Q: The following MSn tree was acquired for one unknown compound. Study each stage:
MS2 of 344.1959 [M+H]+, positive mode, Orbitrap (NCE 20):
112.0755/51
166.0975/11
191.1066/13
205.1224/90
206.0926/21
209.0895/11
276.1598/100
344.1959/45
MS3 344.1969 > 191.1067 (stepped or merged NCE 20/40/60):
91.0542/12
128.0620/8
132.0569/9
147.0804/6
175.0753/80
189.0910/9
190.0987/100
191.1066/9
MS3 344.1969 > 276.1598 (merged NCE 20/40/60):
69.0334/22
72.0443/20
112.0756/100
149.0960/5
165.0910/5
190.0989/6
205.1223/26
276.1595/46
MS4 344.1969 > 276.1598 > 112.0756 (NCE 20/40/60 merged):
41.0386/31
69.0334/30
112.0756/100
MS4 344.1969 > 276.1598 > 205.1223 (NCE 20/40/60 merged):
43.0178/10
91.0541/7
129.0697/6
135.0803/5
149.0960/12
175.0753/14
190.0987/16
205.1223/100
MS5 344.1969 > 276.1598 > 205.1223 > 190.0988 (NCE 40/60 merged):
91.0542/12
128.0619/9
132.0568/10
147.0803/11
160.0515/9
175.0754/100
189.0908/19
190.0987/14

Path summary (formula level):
C19H26N3O3+ -(C7H11N3O)-> C12H15O2+
C19H26N3O3+ -(C3H4N2)-> C16H22NO3+ -(C10H12O2)-> C6H10NO+
C19H26N3O3+ -(C3H4N2)-> C16H22NO3+ -(C3H5NO)-> C13H17O2+ -(CH3)-> C12H14O2+
{"formula": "C19H25N3O3", "smiles": "Cc1c(C)c2c(c(C)c1O)CCC(C)(C(=O)NCCn1cccn1)O2"}
